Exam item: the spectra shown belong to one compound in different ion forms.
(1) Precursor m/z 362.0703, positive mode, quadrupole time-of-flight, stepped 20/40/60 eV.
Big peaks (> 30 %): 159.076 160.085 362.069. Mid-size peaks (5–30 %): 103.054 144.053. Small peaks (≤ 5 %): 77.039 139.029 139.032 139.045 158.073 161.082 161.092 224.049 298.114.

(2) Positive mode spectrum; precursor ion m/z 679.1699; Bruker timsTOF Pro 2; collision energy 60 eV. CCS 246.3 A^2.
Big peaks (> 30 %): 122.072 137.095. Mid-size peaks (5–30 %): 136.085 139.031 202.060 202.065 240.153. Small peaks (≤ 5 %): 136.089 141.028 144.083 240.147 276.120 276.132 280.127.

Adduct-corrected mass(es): 339.0811 from 362.0703 as [M+Na]+, 339.0813 from 679.1699 as [2M+H]+.
formula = C15H18ClN3O2S
fragments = from the [2M+H]+ precursor, 139.031 C8H8Cl+, 136.085 C7H10N3+, 122.072 C6H8N3+
smiles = C1CC1n1c(C)nnc1CS(=O)(=O)C(C)c1ccccc1Cl
